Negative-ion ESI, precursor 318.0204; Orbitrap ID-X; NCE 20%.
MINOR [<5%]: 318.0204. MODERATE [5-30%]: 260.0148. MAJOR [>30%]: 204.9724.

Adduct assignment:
[M-H]-
Formula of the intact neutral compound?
C12H14ClNO5S
Fragment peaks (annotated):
260.0148 C10H11ClNO3S-; 204.9724 C7H6ClO3S-
Which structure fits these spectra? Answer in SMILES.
C=CCN(CC(=O)O)S(=O)(=O)c1ccc(OC)c(Cl)c1
